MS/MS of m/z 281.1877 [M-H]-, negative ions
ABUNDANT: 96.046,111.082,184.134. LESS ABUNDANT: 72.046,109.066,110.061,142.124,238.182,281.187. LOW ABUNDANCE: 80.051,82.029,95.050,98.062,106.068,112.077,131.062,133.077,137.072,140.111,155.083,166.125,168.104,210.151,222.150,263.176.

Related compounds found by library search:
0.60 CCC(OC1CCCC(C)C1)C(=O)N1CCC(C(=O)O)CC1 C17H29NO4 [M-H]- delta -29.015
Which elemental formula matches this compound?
C15H26N2O3
Degrees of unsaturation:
4
Can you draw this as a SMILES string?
C1(O)(CNC(=O)CC2CCCC(=O)N2)CCCC1(C)C
Which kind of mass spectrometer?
Bruker timsTOF Pro 2
Energy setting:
40 eV
CCS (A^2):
173.6
